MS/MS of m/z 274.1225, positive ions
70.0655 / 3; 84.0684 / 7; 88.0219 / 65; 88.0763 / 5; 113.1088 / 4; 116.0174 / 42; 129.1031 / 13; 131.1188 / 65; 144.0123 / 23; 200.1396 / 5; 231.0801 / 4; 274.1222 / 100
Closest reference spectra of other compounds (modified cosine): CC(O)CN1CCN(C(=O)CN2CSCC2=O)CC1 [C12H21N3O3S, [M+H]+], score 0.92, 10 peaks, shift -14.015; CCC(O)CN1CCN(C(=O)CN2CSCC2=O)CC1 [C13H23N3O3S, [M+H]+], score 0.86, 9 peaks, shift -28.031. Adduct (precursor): [M+H]+. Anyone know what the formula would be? C11H19N3O3S. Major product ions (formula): 144.0123 C5H6NO2S+, 131.1188 C6H15N2O+, 129.1031 C6H13N2O+, 116.0174 C4H6NOS+, 88.0219 C3H6NS+. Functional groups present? amide, lactam, alcohol, tertiary amine, thioether, piperazine. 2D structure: C1SCN(CC(=O)N2CCN(CCO)CC2)C1=O. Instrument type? Bruker timsTOF Pro 2. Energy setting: 20/40/60 eV combined. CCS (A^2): 157.3.
